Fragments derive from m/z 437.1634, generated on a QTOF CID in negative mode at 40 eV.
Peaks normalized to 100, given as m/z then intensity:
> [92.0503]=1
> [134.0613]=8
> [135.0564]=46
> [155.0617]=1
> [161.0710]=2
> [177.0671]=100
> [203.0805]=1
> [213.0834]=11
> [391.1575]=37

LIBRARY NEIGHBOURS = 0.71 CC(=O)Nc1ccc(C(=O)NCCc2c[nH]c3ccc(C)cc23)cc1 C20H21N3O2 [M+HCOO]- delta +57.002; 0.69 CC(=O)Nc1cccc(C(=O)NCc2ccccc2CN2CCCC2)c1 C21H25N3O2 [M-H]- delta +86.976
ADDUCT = [M+HCOO]-
CANDIDATE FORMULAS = C22H21FN4O2 (+0.9 ppm), C16H28F4O4S (+1.9 ppm), C16H26ClFN4O4 (+6.5 ppm); 118 CHNOPSFCl formulas within 10 ppm
FORMULA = C22H21FN4O2
PRECURSOR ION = C23H22FN4O4-
NEUTRAL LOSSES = CH2O2 (formic acid from the adduct) to 391.1575
SMILES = CC(=O)Nc1cccc(C(=O)NC2CCCc3c2cnn3-c2ccccc2F)c1
NAME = 3-acetamido-N-[1-(2-fluorophenyl)-4,5,6,7-tetrahydro-1H-indazol-4-yl]benzamide
